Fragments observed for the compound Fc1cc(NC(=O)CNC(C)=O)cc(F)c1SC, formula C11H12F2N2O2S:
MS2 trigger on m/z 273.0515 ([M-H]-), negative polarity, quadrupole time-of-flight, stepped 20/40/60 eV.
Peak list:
above 30% of base peak: 158.9965, 174.0196, 185.9833, 231.0410
5-30%: 110.9716, 137.9821, 157.9886, 273.0517
CCS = 160.3
